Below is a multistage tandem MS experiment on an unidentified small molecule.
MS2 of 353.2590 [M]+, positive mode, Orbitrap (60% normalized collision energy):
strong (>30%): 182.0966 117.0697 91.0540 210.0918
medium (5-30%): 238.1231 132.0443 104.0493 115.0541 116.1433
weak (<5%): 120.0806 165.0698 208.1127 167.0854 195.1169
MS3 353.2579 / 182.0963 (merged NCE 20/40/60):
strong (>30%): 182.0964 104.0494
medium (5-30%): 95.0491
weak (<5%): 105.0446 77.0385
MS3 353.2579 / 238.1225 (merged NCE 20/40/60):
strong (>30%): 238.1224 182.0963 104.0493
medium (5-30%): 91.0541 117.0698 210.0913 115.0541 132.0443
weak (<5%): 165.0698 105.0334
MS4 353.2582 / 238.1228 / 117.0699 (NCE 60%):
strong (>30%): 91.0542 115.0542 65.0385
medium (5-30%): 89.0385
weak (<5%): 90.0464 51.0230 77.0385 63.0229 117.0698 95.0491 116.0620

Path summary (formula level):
C23H33N2O+, minus C10H21NO gives C13H12N+
C23H33N2O+, minus C7H17N gives C16H16NO+
{"formula": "C23H33N2O+", "class": "Benzenoids > Benzene and substituted derivatives > Diphenylmethanes", "smiles": "CC(C)[N+](C)(CCC(C(N)=O)(c1ccccc1)c1ccccc1)C(C)C", "name": "isopropamide"}
